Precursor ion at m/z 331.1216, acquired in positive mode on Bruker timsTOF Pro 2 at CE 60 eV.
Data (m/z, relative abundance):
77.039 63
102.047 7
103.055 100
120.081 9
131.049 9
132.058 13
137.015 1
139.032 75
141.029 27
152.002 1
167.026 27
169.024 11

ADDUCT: [M+H]+
FORMULA: C18H19ClN2O2
SMILES: CNC(=O)c1ccc(CNCc2cc(Cl)cc3c2OCC3)cc1
NAME: 4-({[(5-chloro-2,3-dihydro-1-benzofuran-7-yl)methyl]amino}methyl)-N-methylbenzamide
